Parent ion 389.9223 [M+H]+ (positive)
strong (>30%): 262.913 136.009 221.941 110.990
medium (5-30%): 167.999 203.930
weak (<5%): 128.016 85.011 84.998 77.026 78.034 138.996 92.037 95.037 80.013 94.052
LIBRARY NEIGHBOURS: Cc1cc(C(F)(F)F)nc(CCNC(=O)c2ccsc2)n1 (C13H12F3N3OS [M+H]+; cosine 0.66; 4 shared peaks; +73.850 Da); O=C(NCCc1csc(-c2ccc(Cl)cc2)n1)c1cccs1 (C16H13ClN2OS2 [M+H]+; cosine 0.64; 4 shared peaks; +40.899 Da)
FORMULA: C11H8IN3OS2
FRAGMENTS: 262.913 C6H4IN2S+, 203.930 C5H3IN+, 136.009 C6H4N2S+, 128.016 C5H6NOS+, 110.990 C5H3OS+, 85.011 C4H5S+
SMILES: O=C(NC(=S)Nc1ccc(I)cn1)c1cccs1
INSTRUMENT: Orbitrap ID-X
COLLISION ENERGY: NCE 60
